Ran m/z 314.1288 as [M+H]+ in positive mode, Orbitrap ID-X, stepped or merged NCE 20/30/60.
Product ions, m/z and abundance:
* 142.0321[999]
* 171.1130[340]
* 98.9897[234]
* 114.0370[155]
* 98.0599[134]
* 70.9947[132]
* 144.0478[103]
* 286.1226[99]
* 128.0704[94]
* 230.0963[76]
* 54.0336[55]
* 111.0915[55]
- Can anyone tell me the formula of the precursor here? C12H20N5O3S+
- Fragment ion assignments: 171.1130 C8H15N2O2+; 128.0704 C6H10NO2+; 111.0915 C6H11N2+; 98.0599 C5H8NO+; 54.0336 C3H4N+
- What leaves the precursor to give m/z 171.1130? C4H5N3OS
- What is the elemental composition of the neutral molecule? C12H19N5O3S
- Does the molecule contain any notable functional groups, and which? amide; methoxy; tertiary amine; carbamate; piperazine
- Inferred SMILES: COC(=O)N1CCN(CCNC(=O)c2snnc2C)CC1
